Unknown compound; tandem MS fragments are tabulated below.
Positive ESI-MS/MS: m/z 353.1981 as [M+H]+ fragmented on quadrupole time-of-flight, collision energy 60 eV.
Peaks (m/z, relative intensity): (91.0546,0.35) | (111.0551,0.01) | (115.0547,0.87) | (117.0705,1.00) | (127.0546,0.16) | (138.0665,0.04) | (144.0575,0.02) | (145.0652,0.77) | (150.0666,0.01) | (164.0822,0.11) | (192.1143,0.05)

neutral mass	352.1899
formula	C20H24N4O2
rdbe	11
groups	secondary amine, aniline nitrogen, benzene ring, piperidine, furan
smiles	CC(NC1CCCN(c2nccn(C)c2=O)C1)c1cc2ccccc2o1
name	3-(3-{[1-(1-benzofuran-2-yl)ethyl]amino}piperidin-1-yl)-1-methyl-1,2-dihydropyrazin-2-one
